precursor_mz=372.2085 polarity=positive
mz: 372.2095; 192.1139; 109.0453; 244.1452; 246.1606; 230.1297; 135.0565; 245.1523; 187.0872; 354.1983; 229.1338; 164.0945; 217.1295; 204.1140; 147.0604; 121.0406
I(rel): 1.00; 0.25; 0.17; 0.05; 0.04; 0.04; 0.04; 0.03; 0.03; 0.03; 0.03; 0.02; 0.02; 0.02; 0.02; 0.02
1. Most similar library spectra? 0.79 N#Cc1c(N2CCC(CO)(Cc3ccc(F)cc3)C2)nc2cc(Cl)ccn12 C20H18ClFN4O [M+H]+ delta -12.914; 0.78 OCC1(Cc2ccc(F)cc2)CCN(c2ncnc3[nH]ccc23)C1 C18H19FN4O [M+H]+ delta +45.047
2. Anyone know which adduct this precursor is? [M+H]+
3. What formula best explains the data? C21H26FN3O2
4. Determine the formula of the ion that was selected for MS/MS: C21H27FN3O2+
5. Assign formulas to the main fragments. 246.1606 C14H20N3O+, 187.0872 C11H11N2O+, 109.0453 C7H6F+
6. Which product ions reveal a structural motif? 109.0453 = fluorobenzyl
7. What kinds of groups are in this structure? amide, alcohol, benzene ring, pyridine, pyrrolidine, aryl fluoride
8. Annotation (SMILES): c1cc(N2CCC(CO)(Cc3ccc(F)cc3)C2)ncc1C(=O)NCCC
9. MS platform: Bruker timsTOF Pro 2
10. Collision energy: 20/40/60 eV combined
11. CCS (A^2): 194.3
